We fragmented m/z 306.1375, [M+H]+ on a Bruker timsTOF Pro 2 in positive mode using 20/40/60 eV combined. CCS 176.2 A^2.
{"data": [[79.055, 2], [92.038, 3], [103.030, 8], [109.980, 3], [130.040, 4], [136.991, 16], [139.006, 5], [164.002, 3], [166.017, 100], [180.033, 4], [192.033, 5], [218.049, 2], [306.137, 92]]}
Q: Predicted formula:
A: C16H20ClN3O
Q: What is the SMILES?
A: N#Cc1cnc(N2CCC(C3CCCOC3)CC2)c(Cl)c1
